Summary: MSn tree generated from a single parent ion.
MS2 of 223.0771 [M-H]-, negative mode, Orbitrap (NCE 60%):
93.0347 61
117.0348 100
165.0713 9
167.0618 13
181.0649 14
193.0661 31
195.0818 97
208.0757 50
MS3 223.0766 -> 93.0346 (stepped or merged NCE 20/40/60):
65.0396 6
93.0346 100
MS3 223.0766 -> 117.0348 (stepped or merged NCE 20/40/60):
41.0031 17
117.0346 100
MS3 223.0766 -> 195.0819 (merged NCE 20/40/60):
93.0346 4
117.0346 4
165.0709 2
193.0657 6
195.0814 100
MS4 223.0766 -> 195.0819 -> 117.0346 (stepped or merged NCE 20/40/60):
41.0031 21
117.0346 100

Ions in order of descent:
C15H11O2- -(C9H6O)-> C6H5O-
C15H11O2- -(C7H6O)-> C8H5O-
C15H11O2- -(CO)-> C14H11O- -(C6H6)-> C8H5O-
FORMULA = C15H12O2
CLASS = Phenylpropanoids and polyketides > Linear 1,3-diarylpropanoids
SMILES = O=C(C=Cc1ccccc1)c1ccccc1O
NAME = 2'-Hydroxychalcone
